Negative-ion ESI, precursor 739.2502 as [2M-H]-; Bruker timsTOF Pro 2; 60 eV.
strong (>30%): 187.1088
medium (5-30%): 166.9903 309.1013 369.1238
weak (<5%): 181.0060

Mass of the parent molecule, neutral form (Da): 370.1295
Which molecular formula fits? C17H23ClN2O5
Annotated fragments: 309.1013 C15H18ClN2O3-, 187.1088 C8H15N2O3-, 166.9903 C8H4ClO2-
Propose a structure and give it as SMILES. COc1ccc(Cl)cc1CC(=O)N1CCOC(CN(C)CC(=O)O)C1
